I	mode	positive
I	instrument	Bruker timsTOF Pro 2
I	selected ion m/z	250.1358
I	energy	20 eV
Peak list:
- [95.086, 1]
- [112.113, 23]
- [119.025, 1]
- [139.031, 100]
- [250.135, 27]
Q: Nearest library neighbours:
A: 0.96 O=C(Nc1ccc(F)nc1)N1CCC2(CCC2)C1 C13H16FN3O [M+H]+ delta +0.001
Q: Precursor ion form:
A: [M+H]+
Q: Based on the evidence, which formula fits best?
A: C13H16FN3O
Q: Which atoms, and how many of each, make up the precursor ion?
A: C13H17FN3O+
Q: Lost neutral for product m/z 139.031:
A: C7H13N
Q: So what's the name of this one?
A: 3-cyclobutyl-N-(6-fluoropyridin-3-yl)azetidine-1-carboxamide
Q: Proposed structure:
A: O=C(Nc1ccc(F)nc1)N1CC(C2CCC2)C1
